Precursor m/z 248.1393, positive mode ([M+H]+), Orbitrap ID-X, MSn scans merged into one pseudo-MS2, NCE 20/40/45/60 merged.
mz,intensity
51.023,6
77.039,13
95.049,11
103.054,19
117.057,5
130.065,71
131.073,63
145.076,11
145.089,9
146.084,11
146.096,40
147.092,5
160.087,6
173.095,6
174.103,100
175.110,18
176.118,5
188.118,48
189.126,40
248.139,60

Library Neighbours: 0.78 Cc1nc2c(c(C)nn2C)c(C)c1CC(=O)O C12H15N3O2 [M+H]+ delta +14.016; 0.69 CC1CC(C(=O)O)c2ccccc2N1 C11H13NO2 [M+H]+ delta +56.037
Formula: C13H17N3O2
Fragments: 189.126 C11H15N3+; 188.118 C11H14N3+; 176.118 C10H14N3+; 175.110 C10H13N3+; 174.103 C10H12N3+; 173.095 C10H11N3+; 160.087 C9H10N3+; 145.076 C9H9N2+
Smiles: Cc1nc2c(c(C)nn2C)c(C)c1CCC(=O)O
